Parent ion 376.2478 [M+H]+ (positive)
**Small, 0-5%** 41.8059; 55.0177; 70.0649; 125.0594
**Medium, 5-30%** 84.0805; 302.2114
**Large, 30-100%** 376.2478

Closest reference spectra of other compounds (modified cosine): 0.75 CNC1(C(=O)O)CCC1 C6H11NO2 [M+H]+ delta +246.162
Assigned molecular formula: C22H33NO4
What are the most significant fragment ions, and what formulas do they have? 302.2114 C19H28NO2+; 84.0805 C5H10N+; 55.0177 C3H3O+
How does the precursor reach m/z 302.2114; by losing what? C3H6O2
What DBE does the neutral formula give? 7
Anyone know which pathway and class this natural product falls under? Alkaloids / Ornithine alkaloids
Resolved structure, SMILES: CCC1C2CCCCN3C(C4CC(C)C(=O)O4)CC(C4C(C)C(=O)OC14)C23
MS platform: Orbitrap ID-X
Which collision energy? merged NCE 20/60
